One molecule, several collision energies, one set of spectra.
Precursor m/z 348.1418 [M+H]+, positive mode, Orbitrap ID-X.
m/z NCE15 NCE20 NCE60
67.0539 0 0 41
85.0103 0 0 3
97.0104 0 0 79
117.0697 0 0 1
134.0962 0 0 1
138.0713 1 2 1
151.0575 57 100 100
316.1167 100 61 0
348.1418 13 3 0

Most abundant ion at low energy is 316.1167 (C18H19FNOS+); at high energy it is 151.0575 (C9H11S+).
Peak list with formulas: 316.1167 C18H19FNOS+, 151.0575 C9H11S+, 97.0104 C5H5S+, 67.0539 C5H7+. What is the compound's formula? C19H22FNO2S. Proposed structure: COC(CNC(=O)C1(c2cccs2)CCCC1)c1cccc(F)c1.
